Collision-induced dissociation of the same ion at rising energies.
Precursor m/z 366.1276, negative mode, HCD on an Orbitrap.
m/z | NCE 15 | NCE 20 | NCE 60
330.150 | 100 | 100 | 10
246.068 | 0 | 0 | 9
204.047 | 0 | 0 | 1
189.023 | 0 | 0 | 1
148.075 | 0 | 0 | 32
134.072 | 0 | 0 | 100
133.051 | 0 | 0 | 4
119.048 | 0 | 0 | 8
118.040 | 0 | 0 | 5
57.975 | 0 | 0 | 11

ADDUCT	[M+Cl]-
FORMULA	C15H21N7S
SMILES	CC(C)c1cc(-c2nn3c(CN4CCCCC4)nnc3s2)n[nH]1
